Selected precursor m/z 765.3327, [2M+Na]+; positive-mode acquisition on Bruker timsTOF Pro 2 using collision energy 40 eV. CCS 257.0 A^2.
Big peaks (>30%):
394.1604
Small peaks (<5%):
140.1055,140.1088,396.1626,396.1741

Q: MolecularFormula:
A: C19H24F3NO3
Q: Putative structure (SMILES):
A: c1ccc(CC(C)C(=O)N2CCCC(CCC(=O)O)C2)cc1C(F)(F)F
